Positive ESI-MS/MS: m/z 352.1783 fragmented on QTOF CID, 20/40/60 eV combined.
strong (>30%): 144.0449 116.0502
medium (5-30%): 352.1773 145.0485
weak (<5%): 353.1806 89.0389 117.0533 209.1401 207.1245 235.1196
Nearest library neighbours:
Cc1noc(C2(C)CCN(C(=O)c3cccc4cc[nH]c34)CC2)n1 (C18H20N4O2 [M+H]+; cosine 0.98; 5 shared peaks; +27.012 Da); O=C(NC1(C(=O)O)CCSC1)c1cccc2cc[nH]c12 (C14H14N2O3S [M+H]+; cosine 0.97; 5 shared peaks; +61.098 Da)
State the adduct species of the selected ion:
[M+H]+
exact_mass_neutral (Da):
351.1695
What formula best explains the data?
C19H21N5O2
Which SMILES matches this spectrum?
COC1CC(c2nc(C3CC3)n[nH]2)N(C(=O)c2ccc3cc[nH]c3c2)C1
